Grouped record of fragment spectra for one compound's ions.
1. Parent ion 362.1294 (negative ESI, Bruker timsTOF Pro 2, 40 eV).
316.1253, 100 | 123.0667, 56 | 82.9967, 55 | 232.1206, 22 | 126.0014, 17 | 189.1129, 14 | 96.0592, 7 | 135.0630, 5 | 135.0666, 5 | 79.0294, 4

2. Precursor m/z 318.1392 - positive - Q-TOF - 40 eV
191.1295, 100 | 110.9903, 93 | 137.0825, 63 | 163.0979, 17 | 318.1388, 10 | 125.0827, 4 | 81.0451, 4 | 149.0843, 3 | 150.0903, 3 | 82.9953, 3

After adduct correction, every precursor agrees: 317.1312 from 362.1294 as [M+HCOO]-, 317.1319 from 318.1392 as [M+H]+.
Question: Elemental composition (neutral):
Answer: C15H19N5OS
Question: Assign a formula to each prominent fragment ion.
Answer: from the [M+H]+ precursor, 191.1295 C10H15N4+; 163.0979 C8H11N4+; 137.0825 C6H9N4+; 125.0827 C5H9N4+; 110.9903 C5H3OS+
Question: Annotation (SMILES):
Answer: C1CCC(CNC(=O)c2ccsc2)N1c1cc(NC)ncn1
